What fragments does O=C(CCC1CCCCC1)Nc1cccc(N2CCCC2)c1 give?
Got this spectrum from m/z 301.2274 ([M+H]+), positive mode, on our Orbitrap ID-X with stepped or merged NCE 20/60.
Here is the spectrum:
  Ion m/z Abundance       Ion
   93.070      0.02     C7H9+
  109.076      0.03
  121.076      0.30   C7H9N2+
  123.092      0.06
  163.123      0.22 C10H15N2+
  259.180      0.13 C16H23N2O+
  301.227      1.00 C19H29N2O+
